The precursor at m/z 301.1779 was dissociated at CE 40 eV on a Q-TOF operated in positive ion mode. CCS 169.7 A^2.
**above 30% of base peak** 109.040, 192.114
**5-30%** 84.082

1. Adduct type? [M+H]+
2. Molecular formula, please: C15H20N6O
3. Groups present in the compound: amide; pyrrolidine; pyrazole
4. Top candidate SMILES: C1(Cn2cc(C3CC3)nn2)CCCN1C(=O)c1cc(C)n[nH]1
